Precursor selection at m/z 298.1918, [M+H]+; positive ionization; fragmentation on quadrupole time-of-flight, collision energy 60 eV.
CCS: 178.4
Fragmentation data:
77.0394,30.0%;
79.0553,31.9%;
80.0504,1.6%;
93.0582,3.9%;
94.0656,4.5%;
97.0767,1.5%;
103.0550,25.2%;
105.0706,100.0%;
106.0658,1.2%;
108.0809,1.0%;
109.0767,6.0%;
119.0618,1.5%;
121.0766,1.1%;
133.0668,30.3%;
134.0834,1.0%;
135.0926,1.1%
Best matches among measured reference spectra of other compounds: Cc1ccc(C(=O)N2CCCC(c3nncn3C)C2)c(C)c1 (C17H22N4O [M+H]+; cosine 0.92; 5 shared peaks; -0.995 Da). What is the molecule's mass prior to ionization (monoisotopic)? 297.1841. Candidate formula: C18H23N3O. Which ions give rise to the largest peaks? 133.0668 C9H9O+; 109.0767 C6H9N2+; 105.0706 C8H9+; 103.0550 C8H7+; 94.0656 C6H8N+; 93.0582 C6H7N+; 77.0394 C6H5+. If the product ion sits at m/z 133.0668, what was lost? C9H15N3. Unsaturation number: 9. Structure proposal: Cc1ccc(C(=O)N2CCCC2c2c(C)n[nH]c2C)c(C)c1. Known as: 4-[1-(2,4-dimethylbenzoyl)pyrrolidin-2-yl]-3,5-dimethyl-1H-pyrazole.
